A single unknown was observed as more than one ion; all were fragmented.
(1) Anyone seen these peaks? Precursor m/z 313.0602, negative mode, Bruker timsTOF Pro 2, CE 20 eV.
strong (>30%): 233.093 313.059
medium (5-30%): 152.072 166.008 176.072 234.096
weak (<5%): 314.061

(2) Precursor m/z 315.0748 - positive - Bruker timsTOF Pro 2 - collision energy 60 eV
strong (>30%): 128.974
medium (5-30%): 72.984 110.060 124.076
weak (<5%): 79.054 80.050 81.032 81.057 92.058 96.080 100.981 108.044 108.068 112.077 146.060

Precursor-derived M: 314.0675 from 313.0602 as [M-H]-; 314.0675 from 315.0748 as [M+H]+.
1. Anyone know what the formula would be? C13H15ClN2O5
2. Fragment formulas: from the [M-H]- precursor, 233.093 C12H13N2O3-; 176.072 C10H10NO2-; 166.008 C8H5ClNO-; 152.072 C8H10NO2-
3. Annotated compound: (2S,5S)-1-(5-chlorofuran-2-carbonyl)-5-(methylcarbamoyl)piperidine-2-carboxylic acid
4. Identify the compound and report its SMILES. CNC(=O)C1CCC(C(=O)O)N(C(=O)c2ccc(Cl)o2)C1
